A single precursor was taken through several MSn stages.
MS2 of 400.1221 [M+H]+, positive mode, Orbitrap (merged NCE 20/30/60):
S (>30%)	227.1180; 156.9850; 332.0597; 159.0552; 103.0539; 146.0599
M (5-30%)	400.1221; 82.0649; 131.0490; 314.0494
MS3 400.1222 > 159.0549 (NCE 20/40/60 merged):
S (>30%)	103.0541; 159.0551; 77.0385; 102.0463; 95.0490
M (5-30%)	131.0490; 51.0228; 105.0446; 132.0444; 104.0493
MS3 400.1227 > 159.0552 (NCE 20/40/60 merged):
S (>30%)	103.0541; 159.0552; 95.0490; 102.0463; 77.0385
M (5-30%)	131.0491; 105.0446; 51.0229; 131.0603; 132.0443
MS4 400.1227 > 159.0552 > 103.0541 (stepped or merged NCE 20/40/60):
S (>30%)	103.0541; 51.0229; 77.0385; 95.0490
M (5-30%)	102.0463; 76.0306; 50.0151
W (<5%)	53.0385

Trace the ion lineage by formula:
C21H20ClFN3O2+ -(C12H13ClFNO)-> C9H7N2O+ -(CN2O)-> C8H7+
Q: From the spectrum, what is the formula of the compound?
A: C21H19ClFN3O2
Q: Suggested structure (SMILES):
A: O=C(NCc1nn(C2CCCC2)c(=O)c2ccccc12)c1c(F)cccc1Cl
